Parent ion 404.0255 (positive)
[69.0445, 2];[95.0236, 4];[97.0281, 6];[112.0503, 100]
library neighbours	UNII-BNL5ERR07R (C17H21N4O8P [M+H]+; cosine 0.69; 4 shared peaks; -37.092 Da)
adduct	[M+H]+
formula	C9H15N3O11P2
fragments	112.0503 C4H6N3O+; 97.0281 C5H5O2+; 95.0236 C4H3N2O+
class	Pyrimidine ribonucleotides
np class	Carbohydrates > Nucleosides > Pyrimidine nucleos(t)ides
smiles	Nc1ccn(C2OC(COP(=O)(O)OP(=O)(O)O)C(O)C2O)c(=O)n1
name	Cytidine 5'-diphosphate
main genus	Homo
instrument	Orbitrap ID-X
collision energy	NCE 60
